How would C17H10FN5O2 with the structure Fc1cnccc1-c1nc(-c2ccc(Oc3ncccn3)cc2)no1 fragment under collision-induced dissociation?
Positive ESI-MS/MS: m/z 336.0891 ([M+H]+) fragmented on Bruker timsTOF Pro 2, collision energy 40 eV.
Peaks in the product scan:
strong (>30%): 96.0248 [C5H3FN+] 97.0330 [C5H4FN+] 124.0196 171.0555 [C10H7N2O+] 214.0614 293.0837
medium (5-30%): 155.0606 [C10H7N2+] 169.0638 170.0717 184.0727 198.0665 212.0690
Ion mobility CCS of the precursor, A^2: 189.2
